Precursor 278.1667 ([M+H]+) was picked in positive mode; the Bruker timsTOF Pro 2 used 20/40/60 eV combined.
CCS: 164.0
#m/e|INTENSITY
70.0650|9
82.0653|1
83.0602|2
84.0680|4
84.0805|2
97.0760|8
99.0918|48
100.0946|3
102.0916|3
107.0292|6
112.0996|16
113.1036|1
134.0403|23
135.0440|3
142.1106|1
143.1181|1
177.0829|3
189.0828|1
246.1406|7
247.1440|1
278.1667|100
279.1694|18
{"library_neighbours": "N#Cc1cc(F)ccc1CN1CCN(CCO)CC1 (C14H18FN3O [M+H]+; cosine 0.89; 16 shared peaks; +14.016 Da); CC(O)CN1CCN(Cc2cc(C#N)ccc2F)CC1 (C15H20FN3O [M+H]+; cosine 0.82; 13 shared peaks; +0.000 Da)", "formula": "C15H20FN3O", "fragments": "134.0403 C8H5FN+; 112.0996 C6H12N2+; 99.0918 C5H11N2+", "name": "5-fluoro-2-{[4-(2-methoxyethyl)piperazin-1-yl]methyl}benzonitrile", "smiles": "COCCN1CCN(Cc2ccc(F)cc2C#N)CC1"}
